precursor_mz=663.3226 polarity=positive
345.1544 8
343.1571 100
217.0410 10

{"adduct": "[2M+Na]+", "formula": "C16H24N4OS", "fragments": "343.1571 C16H24N4NaOS+, 217.0410 C9H10N2NaOS+", "groups": "tertiary amine; urea; piperazine; thiazole", "smiles": "Cc1cnc(C(NC(=O)N2CCN(C3CC3)CC2)C2CC2)s1", "instrument": "Bruker timsTOF Pro 2", "collision_energy": "40 eV", "ccs": "272.4"}
